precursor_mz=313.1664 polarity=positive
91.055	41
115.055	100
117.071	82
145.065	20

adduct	[M+H]+
formula	C17H20N4O2
precursor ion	C17H21N4O2+
smiles	N1(C(=O)c2cccc3c2CCC3)CCOC(c2nncn2C)C1
name	4-(2,3-dihydro-1H-indene-4-carbonyl)-2-(4-methyl-4H-1,2,4-triazol-3-yl)morpholine
instrument	Bruker timsTOF Pro 2
collision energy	60 eV
ccs	171.7
